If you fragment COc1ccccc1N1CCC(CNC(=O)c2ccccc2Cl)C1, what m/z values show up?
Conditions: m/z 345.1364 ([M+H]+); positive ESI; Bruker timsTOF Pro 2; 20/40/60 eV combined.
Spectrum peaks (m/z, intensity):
big peaks (over 30%): [138.9959 [C7H4ClO+] 345.1375 [C19H22ClN2O2+]]
mid-size peaks (5 to 30%): [111.0005 [C6H4Cl+] 120.0453 [C7H6NO+] 121.0530 136.0769 [C8H10NO+] 176.1080 [C11H14NO+] 188.1077 [C12H14NO+] 190.1235 [C12H16NO+]]
small peaks (up to 5%): [174.0919 [C11H12NO+]]
